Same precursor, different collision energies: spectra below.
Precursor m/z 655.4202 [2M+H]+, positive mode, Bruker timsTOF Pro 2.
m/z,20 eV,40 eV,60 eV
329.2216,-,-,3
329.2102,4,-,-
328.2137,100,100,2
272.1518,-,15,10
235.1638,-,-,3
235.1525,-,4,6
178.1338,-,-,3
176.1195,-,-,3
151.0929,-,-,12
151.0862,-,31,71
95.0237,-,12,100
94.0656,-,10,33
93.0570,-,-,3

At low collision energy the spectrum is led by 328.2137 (C18H26N5O+); at high energy, 95.0237 (C4H3N2O+) takes over.
- Formula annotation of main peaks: 328.2137 C18H26N5O+; 272.1518 C14H18N5O+; 151.0862 C8H11N2O+; 95.0237 C4H3N2O+; 94.0656 C6H8N+
- Proposed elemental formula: C18H25N5O
- Which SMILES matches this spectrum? CC(C)(C)n1cc(C(=O)N2CCN(Cc3cccnc3)CC2)cn1
